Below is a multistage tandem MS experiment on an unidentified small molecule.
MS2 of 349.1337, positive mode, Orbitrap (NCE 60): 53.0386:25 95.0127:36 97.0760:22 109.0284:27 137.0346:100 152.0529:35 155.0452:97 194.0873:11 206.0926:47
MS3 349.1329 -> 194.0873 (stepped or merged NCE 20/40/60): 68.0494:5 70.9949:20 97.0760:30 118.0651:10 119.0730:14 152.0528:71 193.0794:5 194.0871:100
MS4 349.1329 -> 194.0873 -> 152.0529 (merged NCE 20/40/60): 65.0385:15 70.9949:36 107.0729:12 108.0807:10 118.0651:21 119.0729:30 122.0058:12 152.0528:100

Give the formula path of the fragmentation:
C16H21N4O3S+ -(C6H7N2O3)-> C10H14N2S+ -(C2H4N)-> C8H10NS+
What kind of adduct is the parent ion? [M+H]+. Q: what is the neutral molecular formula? C16H20N4O3S. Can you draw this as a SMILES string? Cn1nc(C(=O)N2CCN(CC(O)c3cccs3)CC2)ccc1=O.
